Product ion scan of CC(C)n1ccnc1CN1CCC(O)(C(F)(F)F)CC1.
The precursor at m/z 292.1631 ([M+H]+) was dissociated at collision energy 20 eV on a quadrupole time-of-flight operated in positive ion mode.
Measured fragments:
mid (5-30%)	81.0453 182.0799 [C7H11F3NO+]
high (30-100%)	123.0925 292.1636 [C13H21F3N3O+]
Collision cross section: 165.2
